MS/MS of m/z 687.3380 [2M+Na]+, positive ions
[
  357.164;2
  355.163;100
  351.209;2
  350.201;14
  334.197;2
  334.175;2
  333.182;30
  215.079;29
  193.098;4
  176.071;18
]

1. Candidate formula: C18H24N2O4
2. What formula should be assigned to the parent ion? C36H48N4NaO8+
3. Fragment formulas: 355.163 C18H24N2NaO4+; 215.079 C10H12N2NaO2+; 176.071 C10H10NO2+
4. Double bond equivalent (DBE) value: 8
5. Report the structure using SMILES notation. CC(=O)Nc1cccc(C(=O)NC2(CC(=O)O)CCCCC2)c1C
6. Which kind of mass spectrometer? Bruker timsTOF Pro 2
7. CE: stepped 20/40/60 eV
8. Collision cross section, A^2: 256.8
